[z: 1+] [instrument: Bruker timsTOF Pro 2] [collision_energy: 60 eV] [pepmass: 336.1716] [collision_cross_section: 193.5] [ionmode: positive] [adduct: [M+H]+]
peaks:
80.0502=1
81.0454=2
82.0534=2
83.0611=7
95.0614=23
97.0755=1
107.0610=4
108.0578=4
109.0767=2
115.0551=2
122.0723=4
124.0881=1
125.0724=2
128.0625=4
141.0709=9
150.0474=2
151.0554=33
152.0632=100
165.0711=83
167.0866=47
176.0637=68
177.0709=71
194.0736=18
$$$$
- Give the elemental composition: C20H21N3O2
- Key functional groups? amide; alcohol; benzene ring; pyrazole
- Give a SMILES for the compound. Cn1nccc1C(CO)NC(=O)C1CC1c1ccc2ccccc2c1
- Name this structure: rac-(1R,2R)-N-[2-hydroxy-1-(1-methyl-1H-pyrazol-5-yl)ethyl]-2-(naphthalen-2-yl)cyclopropane-1-carboxamide
